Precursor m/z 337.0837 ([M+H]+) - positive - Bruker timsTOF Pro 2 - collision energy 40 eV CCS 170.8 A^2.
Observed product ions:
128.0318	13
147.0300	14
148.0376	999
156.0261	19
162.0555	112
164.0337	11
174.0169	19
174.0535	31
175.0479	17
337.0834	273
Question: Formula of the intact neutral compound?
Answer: C13H15F3N2O3S
Question: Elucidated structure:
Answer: c1cc(C(=O)N2CCS(=O)(=O)CC(C)C2)c(C(F)(F)F)cn1
